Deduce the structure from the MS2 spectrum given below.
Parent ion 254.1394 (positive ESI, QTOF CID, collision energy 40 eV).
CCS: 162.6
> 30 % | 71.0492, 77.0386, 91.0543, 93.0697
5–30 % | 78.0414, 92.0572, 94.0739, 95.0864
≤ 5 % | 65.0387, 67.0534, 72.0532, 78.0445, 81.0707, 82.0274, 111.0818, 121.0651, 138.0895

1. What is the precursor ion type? [M+H]+
2. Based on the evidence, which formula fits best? C13H19NO4
3. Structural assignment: O=C(O)C1CC2CC(NC(=O)C3CCCO3)C2C1
4. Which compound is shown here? (1RS,5RS,6RS)-6-[(2S)-oxolane-2-amido]bicyclo[3.2.0]heptane-3-carboxylic acid
